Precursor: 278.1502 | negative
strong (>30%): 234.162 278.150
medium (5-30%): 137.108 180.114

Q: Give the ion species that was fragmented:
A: [M-H]-
Q: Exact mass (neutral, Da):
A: 279.1583
Q: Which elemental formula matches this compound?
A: C14H21N3O3
Q: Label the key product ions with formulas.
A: 234.162 C13H20N3O-, 180.114 C9H14N3O-, 137.108 C8H13N2-
Q: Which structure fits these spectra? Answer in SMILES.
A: CCCn1nc(C)c(C(=O)N2CCC(C(=O)O)C2)c1C
Q: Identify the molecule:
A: 1-(3,5-dimethyl-1-propyl-1H-pyrazole-4-carbonyl)pyrrolidine-3-carboxylic acid
Q: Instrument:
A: Bruker timsTOF Pro 2
Q: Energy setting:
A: 20 eV
Q: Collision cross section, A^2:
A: 180.5
